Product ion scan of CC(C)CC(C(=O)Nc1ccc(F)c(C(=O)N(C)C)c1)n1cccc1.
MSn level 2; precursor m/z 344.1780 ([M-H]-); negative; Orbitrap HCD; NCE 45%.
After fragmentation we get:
  66.0343(871) "C4H4N-"
  110.0406(54) "C6H5FN-"
  181.0773(999)
  207.0569(90) "C13H7N2O-"
  277.1347(310)
  344.1768(281) "C19H23FN3O2-"
